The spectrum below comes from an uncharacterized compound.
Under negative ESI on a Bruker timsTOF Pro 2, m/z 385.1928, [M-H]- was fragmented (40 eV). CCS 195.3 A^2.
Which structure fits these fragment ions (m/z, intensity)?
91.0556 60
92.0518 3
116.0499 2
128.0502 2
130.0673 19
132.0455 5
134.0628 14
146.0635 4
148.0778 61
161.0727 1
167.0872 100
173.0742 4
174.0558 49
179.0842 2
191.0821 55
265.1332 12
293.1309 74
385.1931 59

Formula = C25H26N2O2
Smiles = c1cccc(C)c1C(=O)NCC(=O)NCCC(c1ccccc1)c1ccccc1
Name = N-(3,3-diphenylpropyl)-2-[(2-methylphenyl)formamido]acetamide
